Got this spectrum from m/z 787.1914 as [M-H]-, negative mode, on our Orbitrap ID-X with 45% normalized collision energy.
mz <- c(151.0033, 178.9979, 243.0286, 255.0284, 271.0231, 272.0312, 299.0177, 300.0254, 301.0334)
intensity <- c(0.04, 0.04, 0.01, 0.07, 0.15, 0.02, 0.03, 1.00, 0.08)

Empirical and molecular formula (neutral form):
C33H40O22
What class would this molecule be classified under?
Flavonoids / Flavonoid glycosides
Natural-product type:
Shikimates and Phenylpropanoids; Flavonoids; Flavonols
Give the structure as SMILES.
O=c1c(OC2OC(CO)C(O)C(O)C2OC2OC(CO)C(O)C(O)C2OC2OC(CO)C(O)C(O)C2O)c(-c2ccc(O)c(O)c2)oc2cc(O)cc(O)c12
Where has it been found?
Pisum sativum
